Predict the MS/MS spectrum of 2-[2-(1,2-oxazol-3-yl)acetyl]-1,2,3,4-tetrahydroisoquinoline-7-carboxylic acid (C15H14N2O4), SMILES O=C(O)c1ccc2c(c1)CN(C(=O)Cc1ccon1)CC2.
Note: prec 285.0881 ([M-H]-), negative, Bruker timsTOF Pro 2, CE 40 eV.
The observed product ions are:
65.9982 (89, C3NO-), 68.0140 (999, C3H2NO-), 103.0551 (24, C8H7-), 130.0646 (118, C9H8N-), 157.0746 (22), 158.0582 (29), 170.0611 (29, C11H8NO-), 195.0561 (21, C12H7N2O-), 199.0873 (288, C12H11N2O-)
